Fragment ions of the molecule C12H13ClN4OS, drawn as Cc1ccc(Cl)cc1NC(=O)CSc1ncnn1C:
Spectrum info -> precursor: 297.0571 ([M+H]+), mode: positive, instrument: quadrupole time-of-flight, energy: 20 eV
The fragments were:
m/z 128.0284 [27] 156.0233 [100] 165.0347 [2] 279.0470 [21] 297.0581 [29]
CCS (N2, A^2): 164.8
